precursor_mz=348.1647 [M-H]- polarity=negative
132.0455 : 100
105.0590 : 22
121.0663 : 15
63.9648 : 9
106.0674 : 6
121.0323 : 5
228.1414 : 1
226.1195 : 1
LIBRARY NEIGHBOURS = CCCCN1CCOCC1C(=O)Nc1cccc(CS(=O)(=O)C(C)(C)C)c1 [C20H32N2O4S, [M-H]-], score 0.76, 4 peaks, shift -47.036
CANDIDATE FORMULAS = C14H22F3N5O2 (-1.7 ppm), C13H26F3NO6 (+2.2 ppm), C19H27NO3S (+2.3 ppm), C13H27ClF3N3O2 (-6.9 ppm), C9H22F3N7O4 (+9.9 ppm); 38 CHNOPSFCl formulas within 10 ppm
FORMULA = C19H27NO3S
NAME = 2-(cyclohex-1-en-1-yl)-N-{3-[(2-methylpropane-2-sulfonyl)methyl]phenyl}acetamide
SMILES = CC(C)(C)S(=O)(=O)Cc1cccc(NC(=O)CC2=CCCCC2)c1
INSTRUMENT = Bruker timsTOF Pro 2
COLLISION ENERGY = 60 eV
CCS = 190.2
